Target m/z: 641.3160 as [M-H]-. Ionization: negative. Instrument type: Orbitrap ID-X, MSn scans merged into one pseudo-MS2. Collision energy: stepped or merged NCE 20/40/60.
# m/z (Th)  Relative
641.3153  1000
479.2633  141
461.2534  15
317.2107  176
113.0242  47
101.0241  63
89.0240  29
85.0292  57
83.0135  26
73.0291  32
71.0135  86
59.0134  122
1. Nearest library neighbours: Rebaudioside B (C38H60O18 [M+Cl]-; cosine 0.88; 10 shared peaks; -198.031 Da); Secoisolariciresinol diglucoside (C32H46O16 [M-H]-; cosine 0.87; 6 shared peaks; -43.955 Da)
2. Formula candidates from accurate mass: C32H50O13 (-2.9 ppm), C26H49ClF2N8O4S (-3.3 ppm), C38H50ClF2O2P (+4.3 ppm); 295 CHNOPSFCl formulas within 5 ppm
3. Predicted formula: C32H50O13
4. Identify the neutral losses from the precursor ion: C6H10O5 (an anhydrohexose) to 479.2633
5. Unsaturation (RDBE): 8
6. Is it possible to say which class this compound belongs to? Prenol lipids / Terpene glycosides
7. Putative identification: Steviolbioside
8. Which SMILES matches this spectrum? C=C1CC23CCC4C(C)(C(=O)O)CCCC4(C)C2CCC1(OC1OC(CO)C(O)C(O)C1OC1OC(CO)C(O)C(O)C1O)C3
